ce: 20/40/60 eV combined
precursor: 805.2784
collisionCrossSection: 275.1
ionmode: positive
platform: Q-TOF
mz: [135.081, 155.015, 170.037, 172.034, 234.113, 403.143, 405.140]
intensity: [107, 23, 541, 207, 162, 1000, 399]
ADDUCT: [2M+H]+
FORMULA: C21H23ClN2O4
PRECURSOR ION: C42H47Cl2N4O8+
FRAGMENTS: 403.143 C21H24ClN2O4+, 234.113 C13H16NO3+, 170.037 C8H9ClNO+
SMILES: COc1ccc(CCNC(=O)C2CC(=O)N(c3cc(Cl)ccc3OC)C2)cc1
